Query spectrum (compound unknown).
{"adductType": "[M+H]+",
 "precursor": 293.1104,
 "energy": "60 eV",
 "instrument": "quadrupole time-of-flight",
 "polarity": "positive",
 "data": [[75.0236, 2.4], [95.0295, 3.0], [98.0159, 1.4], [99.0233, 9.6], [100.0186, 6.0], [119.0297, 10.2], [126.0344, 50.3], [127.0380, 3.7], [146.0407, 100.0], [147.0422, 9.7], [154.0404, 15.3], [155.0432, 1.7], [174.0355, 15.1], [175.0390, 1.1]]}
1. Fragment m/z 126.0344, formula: C6H5FNO+
2. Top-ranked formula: C15H14F2N2O2
3. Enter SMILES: c1ccnc2c(C(=O)N3CCOC(CF)C3)cc(F)cc12
4. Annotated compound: 6-fluoro-8-[2-(fluoromethyl)morpholine-4-carbonyl]quinoline
